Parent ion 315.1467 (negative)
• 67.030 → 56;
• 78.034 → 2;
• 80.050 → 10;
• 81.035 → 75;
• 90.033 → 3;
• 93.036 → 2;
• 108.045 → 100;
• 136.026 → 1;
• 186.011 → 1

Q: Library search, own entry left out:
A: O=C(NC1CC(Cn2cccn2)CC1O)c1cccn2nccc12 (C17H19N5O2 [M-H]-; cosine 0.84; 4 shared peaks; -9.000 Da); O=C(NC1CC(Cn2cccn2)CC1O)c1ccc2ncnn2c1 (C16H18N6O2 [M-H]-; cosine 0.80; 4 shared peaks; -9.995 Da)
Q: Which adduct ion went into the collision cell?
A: [M-H]-
Q: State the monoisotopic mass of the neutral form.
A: 316.1535
Q: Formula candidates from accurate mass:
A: C16H20N4O3 (+1.4 ppm), C12H25FO8 (+2.0 ppm), C8H25ClN8OS (-6.6 ppm); 37 CHNOPSFCl formulas within 10 ppm
Q: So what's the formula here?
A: C16H20N4O3
Q: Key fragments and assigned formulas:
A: 108.045 C6H6NO-, 81.035 C5H5O-, 80.050 C5H6N-, 67.030 C3H3N2-
Q: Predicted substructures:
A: amide; alcohol; pyrazole
Q: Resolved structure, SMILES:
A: O=C(NC1CC(Cn2cccn2)CC1O)c1ocnc1C1CC1
Q: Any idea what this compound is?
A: rac-4-cyclopropyl-N-[(1R,2R)-2-hydroxy-4-[(1H-pyrazol-1-yl)methyl]cyclopentyl]-1,3-oxazole-5-carboxamide
Q: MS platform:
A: Bruker timsTOF Pro 2
Q: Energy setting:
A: 60 eV
Q: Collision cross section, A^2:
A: 180.2
